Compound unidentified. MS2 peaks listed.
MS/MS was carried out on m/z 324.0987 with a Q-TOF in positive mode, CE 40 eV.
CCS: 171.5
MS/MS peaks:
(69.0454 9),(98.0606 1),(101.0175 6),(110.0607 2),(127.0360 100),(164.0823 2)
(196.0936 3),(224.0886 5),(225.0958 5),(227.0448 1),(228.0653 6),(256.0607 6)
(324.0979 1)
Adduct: [M+H]+
Formula: C15H15F2N3OS
Smiles: O=C1C(Sc2ncc[nH]2)CCCN1Cc1ccc(F)cc1F
Name: 1-[(2,4-difluorophenyl)methyl]-3-(1H-imidazol-2-ylsulfanyl)piperidin-2-one
